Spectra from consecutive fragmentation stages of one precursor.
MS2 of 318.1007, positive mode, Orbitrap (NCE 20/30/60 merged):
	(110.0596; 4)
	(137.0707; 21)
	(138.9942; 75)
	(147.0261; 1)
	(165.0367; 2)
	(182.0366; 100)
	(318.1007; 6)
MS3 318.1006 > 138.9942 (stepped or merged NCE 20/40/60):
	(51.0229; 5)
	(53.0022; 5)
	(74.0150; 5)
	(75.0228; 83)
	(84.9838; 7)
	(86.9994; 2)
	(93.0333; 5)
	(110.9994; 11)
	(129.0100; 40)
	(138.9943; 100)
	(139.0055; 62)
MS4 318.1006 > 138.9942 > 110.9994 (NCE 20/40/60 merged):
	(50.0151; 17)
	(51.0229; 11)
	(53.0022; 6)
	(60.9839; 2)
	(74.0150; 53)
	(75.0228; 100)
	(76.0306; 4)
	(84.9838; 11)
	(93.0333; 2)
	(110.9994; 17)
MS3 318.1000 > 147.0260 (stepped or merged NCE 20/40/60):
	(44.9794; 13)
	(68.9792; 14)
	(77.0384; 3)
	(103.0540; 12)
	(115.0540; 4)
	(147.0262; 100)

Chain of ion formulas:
C16H17ClN3O2+ -(C9H13N3O)-> C7H4ClO+ -(CO)-> C6H4Cl+
Q: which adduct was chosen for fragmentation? [M+H]+
Formula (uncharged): C16H16ClN3O2
Can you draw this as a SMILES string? O=C(NCCn1cnc(C2CC2)cc1=O)c1ccc(Cl)cc1
